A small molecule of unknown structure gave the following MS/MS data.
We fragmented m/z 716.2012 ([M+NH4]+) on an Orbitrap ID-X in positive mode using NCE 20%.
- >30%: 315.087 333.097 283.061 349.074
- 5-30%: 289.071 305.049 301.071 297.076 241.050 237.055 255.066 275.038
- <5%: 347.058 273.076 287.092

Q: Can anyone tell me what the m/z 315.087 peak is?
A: C17H15O6+
Q: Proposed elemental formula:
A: C34H34O14S
Q: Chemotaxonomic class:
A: Organoheterocyclic compounds > Naphthopyrans > Naphthopyranones
Q: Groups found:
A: ester; ketone; phenol; alcohol; methoxy; thioether; benzene ring
Q: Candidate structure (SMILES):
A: COC(=O)CC1CC2(SC34CC(CC(=O)OC)OC(C)C3(O)C(=O)c3c(O)cccc3C4=O)C(=O)c3cccc(O)c3C(=O)C2(O)C(C)O1
Q: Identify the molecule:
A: (-)-BE-52440A
